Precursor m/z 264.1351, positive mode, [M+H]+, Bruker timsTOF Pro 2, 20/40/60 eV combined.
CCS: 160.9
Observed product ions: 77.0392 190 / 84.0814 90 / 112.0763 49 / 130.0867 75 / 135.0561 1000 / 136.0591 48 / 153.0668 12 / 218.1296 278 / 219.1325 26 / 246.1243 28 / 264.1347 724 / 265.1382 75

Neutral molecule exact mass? 263.1270
Any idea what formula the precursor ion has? C13H18N3O3+
Main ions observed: 218.1296 C12H16N3O+; 135.0561 C7H7N2O+; 130.0867 C6H12NO2+; 84.0814 C5H10N+; 77.0392 C6H5+
Which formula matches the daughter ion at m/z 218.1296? C12H16N3O+
Losses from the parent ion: CH2O2 (formic acid (or H2O + CO)) to 218.1296
Candidate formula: C13H17N3O3
Calc. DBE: 7
Which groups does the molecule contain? carboxylic acid; amide; pyrrolidine; pyrazole
Structure, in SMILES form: C1CC1c1cc(C(=O)N2CCC(C)(C(=O)O)C2)n[nH]1
